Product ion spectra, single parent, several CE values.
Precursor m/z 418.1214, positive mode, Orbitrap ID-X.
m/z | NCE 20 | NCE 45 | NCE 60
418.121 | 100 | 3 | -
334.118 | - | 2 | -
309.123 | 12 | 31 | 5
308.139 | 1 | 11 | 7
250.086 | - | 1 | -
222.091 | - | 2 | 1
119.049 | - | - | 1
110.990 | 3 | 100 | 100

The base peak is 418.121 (C23H20N3O3S+) when the collision energy is low and 110.990 (C5H3OS+) when it is high.
Question: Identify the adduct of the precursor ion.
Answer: [M+H]+
Question: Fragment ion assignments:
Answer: 308.139 C18H18N3O2+, 110.990 C5H3OS+
Question: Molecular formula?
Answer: C23H19N3O3S
Question: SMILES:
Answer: c1ccccc1-n1nc(C)c(=O)c(-c2ccc(OC)cc2)c1NC(=O)c1cccs1
